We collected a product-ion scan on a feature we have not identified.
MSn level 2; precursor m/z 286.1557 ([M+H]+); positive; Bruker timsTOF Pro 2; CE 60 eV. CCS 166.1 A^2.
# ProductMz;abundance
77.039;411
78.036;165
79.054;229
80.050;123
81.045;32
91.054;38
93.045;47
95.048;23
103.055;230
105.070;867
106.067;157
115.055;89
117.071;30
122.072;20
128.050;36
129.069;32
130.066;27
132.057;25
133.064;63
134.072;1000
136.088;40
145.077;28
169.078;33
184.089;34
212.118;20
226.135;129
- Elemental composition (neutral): C16H19N3O2
- Give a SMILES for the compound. COC(=O)C1CCn2c(Cc3ccccc3C)nnc2C1
